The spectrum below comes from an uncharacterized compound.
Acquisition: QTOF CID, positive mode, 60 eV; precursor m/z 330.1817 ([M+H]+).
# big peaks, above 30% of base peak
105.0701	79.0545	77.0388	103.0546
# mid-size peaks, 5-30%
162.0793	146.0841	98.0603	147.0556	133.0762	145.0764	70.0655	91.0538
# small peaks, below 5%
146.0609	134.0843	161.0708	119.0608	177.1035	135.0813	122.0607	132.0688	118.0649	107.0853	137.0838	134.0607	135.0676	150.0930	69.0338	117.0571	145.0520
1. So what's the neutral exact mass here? 329.1739
2. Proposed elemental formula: C18H23N3O3
3. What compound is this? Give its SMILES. N1(C(=O)CC)CCC(c2nc(Cc3cc(C)ccc3OC)no2)C1
